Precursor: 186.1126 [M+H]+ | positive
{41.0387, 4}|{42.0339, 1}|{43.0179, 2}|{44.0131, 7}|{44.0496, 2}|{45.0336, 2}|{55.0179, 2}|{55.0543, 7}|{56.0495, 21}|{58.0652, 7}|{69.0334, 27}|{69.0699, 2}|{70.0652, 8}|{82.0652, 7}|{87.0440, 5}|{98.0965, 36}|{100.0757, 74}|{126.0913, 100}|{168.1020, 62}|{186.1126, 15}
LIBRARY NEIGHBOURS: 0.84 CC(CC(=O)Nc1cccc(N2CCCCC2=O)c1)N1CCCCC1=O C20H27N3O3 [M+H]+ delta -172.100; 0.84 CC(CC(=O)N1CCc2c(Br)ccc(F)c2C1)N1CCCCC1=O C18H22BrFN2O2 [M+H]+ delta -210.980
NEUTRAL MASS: 185.1052
FORMULA: C9H15NO3
FRAGMENTS: 168.1020 C9H14NO2+, 126.0913 C7H12NO+, 100.0757 C5H10NO+, 98.0965 C6H12N+, 69.0334 C4H5O+
NEUTRAL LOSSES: H2O (water) to 168.1020, C2H4O2 (acetic acid) to 126.0913
SMILES: CC(CC(=O)O)N1CCCCC1=O
INSTRUMENT: Orbitrap ID-X, MSn scans merged into one pseudo-MS2
COLLISION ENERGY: NCE 20/30/40/60 merged
